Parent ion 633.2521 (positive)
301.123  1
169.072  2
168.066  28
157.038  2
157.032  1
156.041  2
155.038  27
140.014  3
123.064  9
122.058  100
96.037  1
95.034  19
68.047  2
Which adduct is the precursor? [2M+Na]+. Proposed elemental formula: C14H19N5OS. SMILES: Cc1ccc(-n2nnnc2SC(C)C(=O)N(C)C)c(C)c1. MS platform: Bruker timsTOF Pro 2. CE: 60 eV. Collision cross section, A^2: 251.6.
